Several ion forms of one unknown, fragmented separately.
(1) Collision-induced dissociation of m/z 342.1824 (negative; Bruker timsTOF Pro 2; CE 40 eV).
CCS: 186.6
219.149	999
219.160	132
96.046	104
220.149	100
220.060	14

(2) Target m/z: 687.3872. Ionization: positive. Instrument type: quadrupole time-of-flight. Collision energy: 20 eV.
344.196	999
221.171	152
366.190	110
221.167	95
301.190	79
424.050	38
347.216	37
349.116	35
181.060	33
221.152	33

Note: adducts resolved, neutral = 343.1897 from 342.1824 as [M-H]-; 343.1900 from 687.3872 as [2M+H]+.
FORMULA: C19H25N3O3
FRAGMENTS: from the [M-H]- precursor, 219.149 C13H19N2O-, 96.046 C5H6NO-
SMILES: Cc1ccccc1C(C)(C)CNC(=O)CNC(=O)NCc1ccco1
